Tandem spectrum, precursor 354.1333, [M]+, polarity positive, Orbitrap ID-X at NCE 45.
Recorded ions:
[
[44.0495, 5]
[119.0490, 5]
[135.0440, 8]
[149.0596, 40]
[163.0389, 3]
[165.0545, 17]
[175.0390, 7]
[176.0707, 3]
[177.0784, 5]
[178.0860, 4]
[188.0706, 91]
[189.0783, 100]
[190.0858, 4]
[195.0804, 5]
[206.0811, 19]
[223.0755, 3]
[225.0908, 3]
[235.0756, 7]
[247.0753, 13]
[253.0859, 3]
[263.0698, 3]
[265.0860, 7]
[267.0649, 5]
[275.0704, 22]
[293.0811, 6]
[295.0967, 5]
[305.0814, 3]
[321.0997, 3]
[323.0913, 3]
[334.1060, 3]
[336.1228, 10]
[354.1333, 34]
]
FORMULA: C20H20NO5+
PRECURSOR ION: C20H20NO5+
FRAGMENTS: 336.1228 C20H18NO4+; 275.0704 C18H11O3+; 206.0811 C11H12NO3+; 189.0783 C11H11NO2+; 188.0706 C11H10NO2+; 165.0545 C9H9O3+; 149.0596 C9H9O2+; 135.0440 C8H7O2+
CLASS: Alkaloids and derivatives / Protoberberine alkaloids and derivatives
GROUPS: alcohol; quaternary ammonium; benzene ring
SMILES: C1c2ccc3c(c2C[N+]2(C)CCc4cc5c(cc4C12O)OCO5)OCO3
NAME: Hydroprotopine
